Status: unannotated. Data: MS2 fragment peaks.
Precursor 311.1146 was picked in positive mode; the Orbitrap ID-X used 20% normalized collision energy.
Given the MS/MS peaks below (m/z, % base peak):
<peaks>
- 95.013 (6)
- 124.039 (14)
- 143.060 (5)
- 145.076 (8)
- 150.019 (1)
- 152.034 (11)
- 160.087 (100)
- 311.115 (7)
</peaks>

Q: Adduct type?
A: [M+H]+
Q: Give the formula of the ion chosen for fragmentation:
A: C16H15N4O3+
Q: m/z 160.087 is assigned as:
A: C9H10N3+
Q: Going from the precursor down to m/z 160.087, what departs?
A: C7H5NO3
Q: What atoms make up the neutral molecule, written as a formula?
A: C16H14N4O3
Q: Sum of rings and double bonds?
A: 12
Q: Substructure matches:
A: amide, benzene ring, indole, furan
Q: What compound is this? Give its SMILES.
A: O=C(CNC(=O)c1ccco1)NN=Cc1c[nH]c2ccccc12
